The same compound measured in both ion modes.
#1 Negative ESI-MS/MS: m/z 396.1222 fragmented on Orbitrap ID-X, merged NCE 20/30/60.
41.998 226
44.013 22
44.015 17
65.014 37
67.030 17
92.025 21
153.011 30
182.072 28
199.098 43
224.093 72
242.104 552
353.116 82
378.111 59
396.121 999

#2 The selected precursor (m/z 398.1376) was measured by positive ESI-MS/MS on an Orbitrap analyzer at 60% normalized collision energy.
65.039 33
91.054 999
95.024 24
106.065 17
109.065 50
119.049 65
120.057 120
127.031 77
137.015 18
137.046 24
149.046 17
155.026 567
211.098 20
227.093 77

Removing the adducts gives 397.1295 from 396.1222 as [M-H]-, 397.1303 from 398.1376 as [M+H]+.
Formula: C20H20ClN5O2
Fragments: from the [M+H]+ precursor, 227.093 C12H11N4O+; 155.026 C8H8ClO+; 127.031 C7H8Cl+; 119.049 C8H7O+; 91.054 C7H7+
Smiles: NC(=O)c1cnc(NCCc2ccc(O)c(Cl)c2)nc1NCc1ccccc1
